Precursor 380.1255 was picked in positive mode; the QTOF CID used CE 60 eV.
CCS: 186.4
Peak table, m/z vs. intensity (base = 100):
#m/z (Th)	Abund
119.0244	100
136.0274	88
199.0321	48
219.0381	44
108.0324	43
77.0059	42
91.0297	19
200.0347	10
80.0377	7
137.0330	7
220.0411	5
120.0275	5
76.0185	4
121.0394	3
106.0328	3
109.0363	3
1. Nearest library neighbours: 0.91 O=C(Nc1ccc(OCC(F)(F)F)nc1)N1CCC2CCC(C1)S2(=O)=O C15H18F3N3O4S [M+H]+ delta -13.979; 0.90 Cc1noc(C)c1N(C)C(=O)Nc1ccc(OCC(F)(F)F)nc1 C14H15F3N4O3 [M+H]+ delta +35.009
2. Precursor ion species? [M+H]+
3. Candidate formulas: C15H20F3N3O3S (+1.3 ppm), C13H24ClF2NO7 (-7.2 ppm), C14H28ClF2NO2S2 (-9.4 ppm); 125 CHNOPSFCl formulas within 10 ppm
4. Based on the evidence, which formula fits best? C15H20F3N3O3S
5. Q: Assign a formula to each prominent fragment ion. 219.0381 C8H6F3N2O2+, 119.0244 C6H3N2O+, 108.0324 C5H4N2O+, 77.0059 C2H5OS+, 76.0185 C5H2N+
6. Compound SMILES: CC1(C)CCN(C(=O)Nc2ccc(OCC(F)(F)F)nc2)CCS1=O
7. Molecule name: 7,7-dimethyl-1-oxo-N-[6-(2,2,2-trifluoroethoxy)pyridin-3-yl]-1lambda4,4-thiazepane-4-carboxamide
